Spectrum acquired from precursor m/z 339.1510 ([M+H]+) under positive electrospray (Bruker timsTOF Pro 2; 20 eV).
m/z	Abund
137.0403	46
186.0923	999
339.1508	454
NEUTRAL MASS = 338.1431
FORMULA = C20H19FN2O2
FRAGMENTS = 137.0403 C8H6FO+
SMILES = Cc1ccc(-c2nc(CCNC(=O)c3ccc(C)cc3F)co2)cc1
